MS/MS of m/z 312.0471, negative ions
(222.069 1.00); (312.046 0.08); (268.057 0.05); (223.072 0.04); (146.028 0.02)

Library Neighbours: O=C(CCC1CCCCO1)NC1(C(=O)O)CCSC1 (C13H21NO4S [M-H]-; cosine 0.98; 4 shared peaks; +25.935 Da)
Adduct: [M-H]-
Neutral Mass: 313.0539
Formula: C14H16ClNO3S
Neutral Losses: CO2 (carbon dioxide) to 268.057
Smiles: OC(=O)C1(NC(=O)CCc2ccccc2Cl)CCSC1
Instrument: Bruker timsTOF Pro 2
Collision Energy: 20 eV
Ccs: 243.9
